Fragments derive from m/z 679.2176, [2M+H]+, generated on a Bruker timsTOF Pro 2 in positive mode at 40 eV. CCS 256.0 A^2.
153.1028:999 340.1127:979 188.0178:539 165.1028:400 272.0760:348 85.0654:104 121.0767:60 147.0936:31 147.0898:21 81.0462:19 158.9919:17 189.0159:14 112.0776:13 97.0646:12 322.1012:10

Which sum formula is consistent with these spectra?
C15H18FN3O3S
Formula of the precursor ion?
C30H37F2N6O6S2+
Major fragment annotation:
340.1127 C15H19FN3O3S+; 188.0178 C7H7FNO2S+; 165.1028 C9H13N2O+; 153.1028 C8H13N2O+; 85.0654 C5H9O+
Molecular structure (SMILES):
N(CC1CCCOC1c1cn[nH]c1)S(=O)(=O)c1ccccc1F
